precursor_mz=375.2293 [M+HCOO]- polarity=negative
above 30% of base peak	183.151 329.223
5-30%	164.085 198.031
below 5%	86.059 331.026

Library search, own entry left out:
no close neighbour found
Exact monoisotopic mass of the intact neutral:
330.2307
Write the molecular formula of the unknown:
C20H30N2O2
Key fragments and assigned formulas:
329.223 C20H29N2O2-, 183.151 C10H19N2O-, 86.059 C4H8NO-
Parent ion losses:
CH2O2 (formic acid from the adduct) to 329.223
Enter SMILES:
CCCC(=O)NCC1CCCN(C(=O)C(CC)c2ccccc2)C1
Instrument:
Bruker timsTOF Pro 2
Which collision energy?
20/40/60 eV combined
Collision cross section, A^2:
191.8
